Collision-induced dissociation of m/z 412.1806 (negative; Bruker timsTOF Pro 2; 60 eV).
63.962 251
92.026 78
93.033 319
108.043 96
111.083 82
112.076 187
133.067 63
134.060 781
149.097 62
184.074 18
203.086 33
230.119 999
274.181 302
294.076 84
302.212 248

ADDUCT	[M+HCOO]-
NEUTRAL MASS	367.1817
FORMULA	C19H29NO4S
PRECURSOR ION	C20H30NO6S-
RDBE	6
SMILES	CC(C)COc1ccc(C(C)(C)NC(=O)C2CCS(=O)(=O)CC2)cc1
NAME	N-{2-[4-(2-methylpropoxy)phenyl]propan-2-yl}-1,1-dioxo-1lambda6-thiane-4-carboxamide
